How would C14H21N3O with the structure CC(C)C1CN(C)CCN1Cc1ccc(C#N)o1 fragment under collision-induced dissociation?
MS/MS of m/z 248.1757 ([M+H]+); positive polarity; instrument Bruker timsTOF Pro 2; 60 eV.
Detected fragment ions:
Product m/z	70.0662	78.0350	79.0188	82.0657	83.0611	84.0687	97.0756	98.0838	99.0932	106.0296
I(rel)	11	100	13	6	5	4	3	3	8	97
assignment	C4H8N+	C5H4N+	C5H3O+	C5H8N+	C4H7N2+	C4H8N2+	C5H9N2+	C5H10N2+	C5H11N2+	C6H4NO+
CCS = 161.2
